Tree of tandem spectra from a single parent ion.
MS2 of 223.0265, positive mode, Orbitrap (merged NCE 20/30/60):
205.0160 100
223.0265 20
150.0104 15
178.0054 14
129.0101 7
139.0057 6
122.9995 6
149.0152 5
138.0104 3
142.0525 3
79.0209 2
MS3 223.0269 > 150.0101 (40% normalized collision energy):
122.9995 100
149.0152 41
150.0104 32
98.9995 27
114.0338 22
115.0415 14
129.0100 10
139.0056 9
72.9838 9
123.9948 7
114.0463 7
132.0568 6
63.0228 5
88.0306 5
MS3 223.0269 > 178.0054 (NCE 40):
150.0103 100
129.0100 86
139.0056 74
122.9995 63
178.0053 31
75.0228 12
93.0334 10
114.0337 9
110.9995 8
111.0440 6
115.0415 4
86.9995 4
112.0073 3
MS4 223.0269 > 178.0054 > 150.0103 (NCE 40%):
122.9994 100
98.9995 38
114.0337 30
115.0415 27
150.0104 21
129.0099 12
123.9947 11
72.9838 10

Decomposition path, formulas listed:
C10H8ClN2O2+ -(CH3NO)-> C9H5ClNO+ -(CO)-> C8H5ClN+
- Precursor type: [M+H]+
- Determine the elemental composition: C10H7ClN2O2
- Structure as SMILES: O=C(O)c1cn[nH]c1-c1cccc(Cl)c1
